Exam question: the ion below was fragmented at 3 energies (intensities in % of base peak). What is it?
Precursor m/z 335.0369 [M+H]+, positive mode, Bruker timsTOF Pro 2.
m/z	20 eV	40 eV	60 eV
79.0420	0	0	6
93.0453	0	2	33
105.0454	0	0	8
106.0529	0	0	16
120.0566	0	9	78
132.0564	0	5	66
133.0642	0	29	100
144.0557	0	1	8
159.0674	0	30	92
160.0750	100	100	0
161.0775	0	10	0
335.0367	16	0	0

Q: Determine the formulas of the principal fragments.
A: 159.0674 C8H7N4+, 93.0453 C5H5N2+
Q: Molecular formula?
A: C14H11ClN4O2S
Q: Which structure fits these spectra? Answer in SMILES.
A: c1cccc(S(=O)(=O)Nc2cccnc2-n2cccn2)c1Cl
